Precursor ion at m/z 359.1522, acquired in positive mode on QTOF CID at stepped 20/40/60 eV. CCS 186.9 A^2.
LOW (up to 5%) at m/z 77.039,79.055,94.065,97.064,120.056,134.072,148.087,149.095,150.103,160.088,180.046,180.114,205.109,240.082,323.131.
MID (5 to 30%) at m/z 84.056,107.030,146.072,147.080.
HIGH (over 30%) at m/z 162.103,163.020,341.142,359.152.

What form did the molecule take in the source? [M+H]+
Identify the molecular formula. C18H19FN4O3
Putative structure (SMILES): Cn1cnnc1C1CC(O)C(CNC(=O)c2cc3cccc(F)c3o2)C1
